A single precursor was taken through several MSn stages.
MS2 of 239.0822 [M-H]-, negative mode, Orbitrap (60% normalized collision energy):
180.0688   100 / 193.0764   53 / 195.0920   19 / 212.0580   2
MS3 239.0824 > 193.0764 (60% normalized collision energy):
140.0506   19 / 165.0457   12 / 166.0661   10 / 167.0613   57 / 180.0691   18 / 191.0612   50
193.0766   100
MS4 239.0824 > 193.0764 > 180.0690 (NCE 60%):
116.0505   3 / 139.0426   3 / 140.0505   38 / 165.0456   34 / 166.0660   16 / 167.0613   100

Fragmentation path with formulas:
C14H11N2O2- -(CH2O2)-> C13H9N2- -(CH)-> C12H8N2-
{"formula": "C14H12N2O2", "np_class": "Alkaloids > Tryptophan alkaloids", "name": "3-(9H-pyrido(3,4-b)indol-1-yl)propanoic acid", "smiles": "O=C(O)CCc1nccc2c1[nH]c1ccccc12", "main_family": "Simaroubaceae"}
